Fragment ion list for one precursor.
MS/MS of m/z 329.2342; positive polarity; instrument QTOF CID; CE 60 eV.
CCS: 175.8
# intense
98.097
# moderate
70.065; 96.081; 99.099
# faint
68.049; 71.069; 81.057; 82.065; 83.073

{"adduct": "[M+H]+", "formula": "C19H28N4O", "groups": "tertiary amine; nitrile; benzene ring; piperidine; piperazine", "smiles": "CN1CCCC(N2CCN(CCOc3ccccc3C#N)CC2)C1"}
